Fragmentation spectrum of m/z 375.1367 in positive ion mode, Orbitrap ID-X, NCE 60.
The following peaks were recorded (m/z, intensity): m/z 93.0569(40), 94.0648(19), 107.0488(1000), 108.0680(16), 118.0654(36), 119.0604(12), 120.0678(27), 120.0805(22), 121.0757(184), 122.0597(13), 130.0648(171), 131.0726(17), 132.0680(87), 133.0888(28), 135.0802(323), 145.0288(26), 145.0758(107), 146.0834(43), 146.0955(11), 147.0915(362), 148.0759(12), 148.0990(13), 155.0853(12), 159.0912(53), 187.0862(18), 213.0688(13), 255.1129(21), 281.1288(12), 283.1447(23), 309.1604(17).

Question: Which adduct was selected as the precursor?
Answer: [M+H]+
Question: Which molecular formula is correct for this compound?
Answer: C19H22N2O4S
Question: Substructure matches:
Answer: amide; aniline nitrogen; sulfonamide; benzene ring
Question: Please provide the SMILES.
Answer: CCOc1ccc(CC(=O)Nc2ccc(N3CCCS3(=O)=O)cc2)cc1
